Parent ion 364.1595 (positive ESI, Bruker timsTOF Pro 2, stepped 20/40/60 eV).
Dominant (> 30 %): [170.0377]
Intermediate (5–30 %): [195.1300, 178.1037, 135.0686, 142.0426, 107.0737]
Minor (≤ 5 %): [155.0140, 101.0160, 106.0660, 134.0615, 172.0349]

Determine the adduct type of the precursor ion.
[M+H]+
Possible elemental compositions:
C19H23ClFN3O (+2.4 ppm), C12H25N7O2S2 (+3.1 ppm), C13H26N5O3PS (+7.8 ppm), C9H27Cl2N9S (+9.7 ppm); 71 CHNOPSFCl formulas within 10 ppm
What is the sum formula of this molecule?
C19H23ClFN3O
Which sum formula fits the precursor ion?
C19H24ClFN3O+
Annotated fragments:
195.1300 C11H16FN2+; 178.1037 C11H13FN+; 170.0377 C8H9ClNO+; 155.0140 C7H6ClNO+
In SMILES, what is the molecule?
COc1ncc(C(C)NC2CCN(c3cccc(F)c3)CC2)cc1Cl
